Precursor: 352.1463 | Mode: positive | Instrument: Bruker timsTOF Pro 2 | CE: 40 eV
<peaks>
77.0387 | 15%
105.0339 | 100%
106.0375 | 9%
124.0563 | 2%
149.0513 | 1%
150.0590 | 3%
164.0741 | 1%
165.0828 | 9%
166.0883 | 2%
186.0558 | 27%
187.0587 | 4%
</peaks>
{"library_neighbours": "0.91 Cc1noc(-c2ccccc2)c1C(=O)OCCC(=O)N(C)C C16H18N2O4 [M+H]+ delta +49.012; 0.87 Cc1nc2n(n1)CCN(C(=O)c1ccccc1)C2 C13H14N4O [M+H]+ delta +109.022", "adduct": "[M+H]+", "formula": "C20H18FN3O2", "fragments": "186.0558 C11H8NO2+, 165.0828 C9H10FN2+, 77.0387 C6H5+", "smiles": "Cc1noc(-c2ccccc2)c1C(=O)N1CCN(C)c2ccc(F)cc21"}
